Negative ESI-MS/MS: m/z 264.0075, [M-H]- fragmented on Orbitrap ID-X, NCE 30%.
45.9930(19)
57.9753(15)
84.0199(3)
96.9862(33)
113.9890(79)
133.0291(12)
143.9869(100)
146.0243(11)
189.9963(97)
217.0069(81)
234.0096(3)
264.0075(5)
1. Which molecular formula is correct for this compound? C10H7N3O4S
2. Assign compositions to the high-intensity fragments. 217.0069 C10H5N2O2S-; 143.9869 C3H2N3O2S-; 113.9890 C3H2N2OS-
3. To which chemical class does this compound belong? Benzoic acids and derivatives
4. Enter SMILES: O=C(Nc1ncc([N+](=O)[O-])s1)c1ccccc1O
5. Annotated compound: Tizoxanide
